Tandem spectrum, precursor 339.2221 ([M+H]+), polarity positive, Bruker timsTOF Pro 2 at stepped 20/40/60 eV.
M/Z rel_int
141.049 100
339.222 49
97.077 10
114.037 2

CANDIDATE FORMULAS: C17H30N4OS (+2.3 ppm), C15H32FN2O3P (+4.0 ppm), C14H28F2N4O3 (+5.5 ppm), C21H32ClF (-8.4 ppm), C14H26N8O2 (-9.0 ppm); 22 CHNOPSFCl formulas within 10 ppm
FORMULA: C17H30N4OS
FRAGMENTS: 141.049 C6H9N2S+, 97.077 C5H9N2+
NAME: 1-[4-({[2-(dimethylamino)-1,3-thiazol-4-yl]methyl}amino)piperidin-1-yl]-3,3-dimethylbutan-1-one
SMILES: CN(C)c1nc(CNC2CCN(C(=O)CC(C)(C)C)CC2)cs1
